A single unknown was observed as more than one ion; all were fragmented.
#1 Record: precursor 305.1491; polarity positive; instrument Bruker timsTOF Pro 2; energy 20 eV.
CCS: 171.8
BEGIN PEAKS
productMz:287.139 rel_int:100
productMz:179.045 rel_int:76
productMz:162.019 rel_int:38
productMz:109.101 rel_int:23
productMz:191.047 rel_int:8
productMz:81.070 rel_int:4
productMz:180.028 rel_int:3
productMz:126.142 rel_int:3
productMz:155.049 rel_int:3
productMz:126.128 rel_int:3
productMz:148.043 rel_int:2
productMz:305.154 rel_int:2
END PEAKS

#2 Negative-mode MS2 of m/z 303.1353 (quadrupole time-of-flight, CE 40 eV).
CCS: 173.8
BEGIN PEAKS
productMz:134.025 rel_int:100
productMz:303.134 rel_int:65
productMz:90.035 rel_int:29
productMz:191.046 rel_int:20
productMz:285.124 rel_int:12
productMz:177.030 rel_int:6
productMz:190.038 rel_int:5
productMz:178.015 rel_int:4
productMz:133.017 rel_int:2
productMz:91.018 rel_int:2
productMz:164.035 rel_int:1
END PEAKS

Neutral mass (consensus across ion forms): 304.1418 from 305.1491 as [M+H]+; 304.1426 from 303.1353 as [M-H]-
formula: C16H20N2O4
fragments: from the [M-H]- precursor, 285.124 C16H17N2O3-, 191.046 C9H7N2O3-, 177.030 C8H5N2O3-, 134.025 C7H4NO2-, 90.035 C6H4N-
smiles: CC1CCC(O)(CNC(=O)c2cccc3oc(=O)[nH]c23)CC1
